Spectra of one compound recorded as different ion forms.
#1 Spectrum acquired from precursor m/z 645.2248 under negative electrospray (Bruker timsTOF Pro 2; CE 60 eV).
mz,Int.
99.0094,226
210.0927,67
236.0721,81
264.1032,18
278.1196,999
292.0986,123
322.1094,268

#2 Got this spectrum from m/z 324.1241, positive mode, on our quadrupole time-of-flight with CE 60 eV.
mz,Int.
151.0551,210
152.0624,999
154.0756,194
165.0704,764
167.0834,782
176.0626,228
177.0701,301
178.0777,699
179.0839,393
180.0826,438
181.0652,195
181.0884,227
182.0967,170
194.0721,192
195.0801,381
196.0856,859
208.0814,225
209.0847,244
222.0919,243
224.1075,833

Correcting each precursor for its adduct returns 323.1160 from 645.2248 as [2M-H]-, 323.1168 from 324.1241 as [M+H]+.
{"formula": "C19H17NO4", "fragments": "from the [M+H]+ precursor, 224.1075 C15H14NO+; 180.0826 C13H10N+; 178.0777 C14H10+; 165.0704 C13H9+; 152.0624 C12H8+", "smiles": "O=C(O)C1CC(=O)N(c2cccc(-c3ccc4c(c3)CCO4)c2)C1", "name": "1-[3-(2,3-dihydro-1-benzofuran-5-yl)phenyl]-5-oxopyrrolidine-3-carboxylic acid"}
